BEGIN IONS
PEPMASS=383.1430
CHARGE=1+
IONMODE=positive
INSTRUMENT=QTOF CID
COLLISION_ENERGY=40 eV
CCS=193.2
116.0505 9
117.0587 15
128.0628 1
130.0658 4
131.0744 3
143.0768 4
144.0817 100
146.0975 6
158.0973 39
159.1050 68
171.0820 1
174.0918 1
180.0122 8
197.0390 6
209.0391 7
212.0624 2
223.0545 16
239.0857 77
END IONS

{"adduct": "[M+H]+", "neutral_mass": "382.1351", "precursor_ion": "C21H23N2O3S+", "fragments": "180.0122 C8H6NO2S+, 159.1050 C11H13N+, 158.0973 C11H12N+, 146.0975 C10H12N+, 144.0817 C10H10N+, 130.0658 C9H8N+", "formula": "C21H22N2O3S", "rdbe": "12", "groups": "aniline nitrogen; sulfonamide; benzene ring", "smiles": "CC1Cc2cc(S(N)(=O)=O)ccc2N1CCOc1cccc2ccccc12"}
